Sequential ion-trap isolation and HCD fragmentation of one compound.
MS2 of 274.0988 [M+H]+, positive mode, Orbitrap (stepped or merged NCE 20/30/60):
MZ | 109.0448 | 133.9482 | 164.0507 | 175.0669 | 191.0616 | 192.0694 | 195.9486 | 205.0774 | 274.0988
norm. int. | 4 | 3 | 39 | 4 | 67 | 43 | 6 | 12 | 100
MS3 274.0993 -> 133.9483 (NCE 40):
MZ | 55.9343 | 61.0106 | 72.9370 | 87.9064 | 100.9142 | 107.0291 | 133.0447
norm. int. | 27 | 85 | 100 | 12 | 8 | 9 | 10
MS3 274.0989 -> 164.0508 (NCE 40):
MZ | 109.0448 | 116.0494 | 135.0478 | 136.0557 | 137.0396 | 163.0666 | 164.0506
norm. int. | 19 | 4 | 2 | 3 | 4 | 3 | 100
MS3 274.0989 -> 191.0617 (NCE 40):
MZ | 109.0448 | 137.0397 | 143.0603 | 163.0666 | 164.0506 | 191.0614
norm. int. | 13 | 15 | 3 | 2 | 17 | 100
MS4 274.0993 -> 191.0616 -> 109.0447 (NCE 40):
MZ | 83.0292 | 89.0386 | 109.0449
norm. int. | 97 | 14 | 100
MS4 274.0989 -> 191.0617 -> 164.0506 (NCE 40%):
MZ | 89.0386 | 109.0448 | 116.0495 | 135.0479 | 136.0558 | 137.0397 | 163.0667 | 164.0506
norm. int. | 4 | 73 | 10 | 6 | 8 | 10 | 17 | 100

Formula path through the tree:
C14H13FN3O2+ -(C5H6N2O)-> C9H7FNO+
C14H13FN3O2+ -(C4H5NO)-> C10H8FN2O+ -(C3H2N2O)-> C7H6F+
C14H13FN3O2+ -(C4H5NO)-> C10H8FN2O+ -(CHN)-> C9H7FNO+
Formula: C14H12FN3O2
Smiles: c1(OCc2ccon2)cc(F)ccc1-c1ccnn1C
